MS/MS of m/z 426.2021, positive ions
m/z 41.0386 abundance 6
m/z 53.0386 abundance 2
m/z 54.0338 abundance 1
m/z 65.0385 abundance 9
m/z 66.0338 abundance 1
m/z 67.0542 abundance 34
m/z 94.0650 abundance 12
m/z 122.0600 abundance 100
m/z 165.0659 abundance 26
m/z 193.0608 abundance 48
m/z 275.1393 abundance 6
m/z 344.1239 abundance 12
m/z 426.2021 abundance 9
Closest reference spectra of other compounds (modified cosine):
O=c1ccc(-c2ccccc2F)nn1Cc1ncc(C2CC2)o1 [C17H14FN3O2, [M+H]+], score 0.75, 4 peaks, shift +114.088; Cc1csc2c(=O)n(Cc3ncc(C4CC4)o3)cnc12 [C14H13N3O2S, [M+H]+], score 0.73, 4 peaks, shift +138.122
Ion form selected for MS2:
[M+H]+
If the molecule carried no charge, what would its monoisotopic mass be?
425.1951
Formulas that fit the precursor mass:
C23H27N3O5 (-0.6 ppm), C11H27F4N9O2S (+0.9 ppm), C18H28ClN7O3 (+1.4 ppm), C16H30ClF2N7S (+1.9 ppm), C20H34ClF2NO2S (-4.4 ppm); 60 CHNOPSFCl formulas within 5 ppm
Which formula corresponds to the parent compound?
C23H27N3O5
Which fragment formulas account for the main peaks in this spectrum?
193.0608 C9H9N2O3+, 122.0600 C7H8NO+, 67.0542 C5H7+
Annotation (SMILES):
O=C(Cn1c2c(c(=O)n(C3CCCCC3)c1=O)CCC2)Nc1ccc2c(c1)OCCO2
Which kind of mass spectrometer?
Orbitrap ID-X, MSn scans merged into one pseudo-MS2
Collision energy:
NCE 20/30/40/60 merged
